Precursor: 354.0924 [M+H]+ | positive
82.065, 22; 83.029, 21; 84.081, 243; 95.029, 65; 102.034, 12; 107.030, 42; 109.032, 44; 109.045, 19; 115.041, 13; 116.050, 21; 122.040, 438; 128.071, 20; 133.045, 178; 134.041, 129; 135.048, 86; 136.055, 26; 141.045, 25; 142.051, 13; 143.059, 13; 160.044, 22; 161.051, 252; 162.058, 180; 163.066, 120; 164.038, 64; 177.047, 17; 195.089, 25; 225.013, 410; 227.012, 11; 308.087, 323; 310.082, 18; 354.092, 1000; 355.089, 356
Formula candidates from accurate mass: C15H16FN3O4S (+1.6 ppm), C12H23ClF3NOS2 (-3.0 ppm), C12H20NO9P (-6.9 ppm); 103 CHNOPSFCl formulas within 10 ppm
Neutral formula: C15H16FN3O4S
Fragment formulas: 308.087 C14H15FN3O2S+, 225.013 C9H6FN2O2S+, 161.051 C9H6FN2+
Neutral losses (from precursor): CH2O2 (formic acid (or H2O + CO)) to 308.087
Functional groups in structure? carboxylic acid, sulfonamide, benzene ring, piperidine, pyrazole, aryl fluoride
Best-matching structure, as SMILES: c1(-n2cc(S(=O)(=O)N3CCCCC3C(=O)O)cn2)ccccc1F
What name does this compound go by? 1-{[1-(2-fluorophenyl)-1H-pyrazol-4-yl]sulfonyl}piperidine-2-carboxylic acid
Which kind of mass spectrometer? Bruker timsTOF Pro 2
Collision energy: 20/40/60 eV combined
Collision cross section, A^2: 178.8
